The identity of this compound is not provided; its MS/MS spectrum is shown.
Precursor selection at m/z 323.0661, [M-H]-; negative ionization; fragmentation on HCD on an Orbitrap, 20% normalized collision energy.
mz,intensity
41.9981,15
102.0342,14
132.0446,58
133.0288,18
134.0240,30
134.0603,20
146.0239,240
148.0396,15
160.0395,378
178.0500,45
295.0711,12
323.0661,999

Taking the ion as [M-H]-, the neutral mass is 323.0661 + 1.0073 = 324.0734 Da.
Filtering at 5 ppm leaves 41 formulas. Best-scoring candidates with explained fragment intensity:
C12H12F4N2O4 +0.2 ppm, 99%
C11H13N6O4P -0.7 ppm, 99%
C10H9FN8O4 +0.9 ppm, 99%
C15H14F2N2O2S -3.2 ppm, 100%
C17H12N2O5 -3.8 ppm, 100%
Candidate C17H12N2O5 preferred (-3.8 ppm, RDBE 13); candidates such as C15H14F2N2O2S achieve the same coverage only with more heteroatom kinds.
Observed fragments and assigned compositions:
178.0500 C9H8NO3-, loss of C8H3NO2
160.0395 C9H6NO2-, loss of C8H5NO3
146.0239 C8H4NO2-, loss of C9H7NO3
132.0446 C8H6NO-, loss of C9H5NO4
Fragment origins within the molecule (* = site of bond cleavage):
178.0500 *CC(=O)Nc1ccc2c(c1)OCO2
160.0395 *CN1C(=O)c2ccccc2C1=O
146.0239 *N1C(=O)c2ccccc2C1=O
Solution: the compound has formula C17H12N2O5 and SMILES O=C(CN1C(=O)c2ccccc2C1=O)Nc1ccc2c(c1)OCO2.
